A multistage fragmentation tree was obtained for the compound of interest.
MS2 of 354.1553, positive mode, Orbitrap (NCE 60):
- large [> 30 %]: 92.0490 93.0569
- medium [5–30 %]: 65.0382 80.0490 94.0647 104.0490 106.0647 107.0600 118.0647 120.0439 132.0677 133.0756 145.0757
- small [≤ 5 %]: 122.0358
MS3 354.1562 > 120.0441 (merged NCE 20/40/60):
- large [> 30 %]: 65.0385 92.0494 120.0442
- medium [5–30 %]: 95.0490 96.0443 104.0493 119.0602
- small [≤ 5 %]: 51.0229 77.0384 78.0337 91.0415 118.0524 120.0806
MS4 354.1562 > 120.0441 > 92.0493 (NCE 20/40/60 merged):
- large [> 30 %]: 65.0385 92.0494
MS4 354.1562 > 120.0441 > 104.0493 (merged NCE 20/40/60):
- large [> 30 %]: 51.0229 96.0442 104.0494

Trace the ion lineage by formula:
C18H20N5O3+ -(C11H14N4O2)-> C7H6NO+ -(CO)-> C6H6N+
C18H20N5O3+ -(C11H14N4O2)-> C7H6NO+ -(O)-> C7H6N+
1. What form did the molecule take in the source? [M+H]+
2. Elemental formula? C18H19N5O3
3. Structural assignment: c1(C(=O)Nc2cc(OC)cc(OC)c2)nnn(Cc2ccncc2)c1C
